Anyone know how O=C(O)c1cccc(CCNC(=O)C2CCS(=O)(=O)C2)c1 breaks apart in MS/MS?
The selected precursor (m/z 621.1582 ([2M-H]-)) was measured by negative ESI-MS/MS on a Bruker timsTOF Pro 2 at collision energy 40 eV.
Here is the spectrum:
310.075,100 C14H16NO5S-
246.113,41 C14H16NO3-
244.098,14 C14H14NO3-
202.123,4 C13H16NO-
CCS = 251.2
